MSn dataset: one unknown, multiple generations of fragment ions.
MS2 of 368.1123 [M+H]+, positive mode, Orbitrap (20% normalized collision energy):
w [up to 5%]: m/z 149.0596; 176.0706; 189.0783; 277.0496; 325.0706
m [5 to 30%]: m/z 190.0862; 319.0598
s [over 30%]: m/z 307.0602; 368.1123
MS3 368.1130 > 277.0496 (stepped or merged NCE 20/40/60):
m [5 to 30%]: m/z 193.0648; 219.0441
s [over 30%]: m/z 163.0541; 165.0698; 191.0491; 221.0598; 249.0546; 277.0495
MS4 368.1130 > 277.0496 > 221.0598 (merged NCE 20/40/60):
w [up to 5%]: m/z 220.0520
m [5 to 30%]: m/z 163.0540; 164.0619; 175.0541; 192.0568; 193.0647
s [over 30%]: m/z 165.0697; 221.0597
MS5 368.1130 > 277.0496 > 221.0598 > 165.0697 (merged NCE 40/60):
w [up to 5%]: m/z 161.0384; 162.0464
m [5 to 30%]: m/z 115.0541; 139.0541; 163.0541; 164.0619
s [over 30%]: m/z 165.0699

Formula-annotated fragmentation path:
C20H18NO6+ -(C3H9NO2)-> C17H9O4+ -(C2O2)-> C15H9O2+ -(C2O2)-> C13H9+
Q: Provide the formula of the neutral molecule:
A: C20H17NO6
Q: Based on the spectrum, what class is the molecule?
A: Alkaloids and derivatives > Phthalide isoquinolines
Q: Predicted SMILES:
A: c12ccc3c(c1OCO2)C(=O)OC3C1c2cc3c(cc2CCN1C)OCO3
Q: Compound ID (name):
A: bicuculline
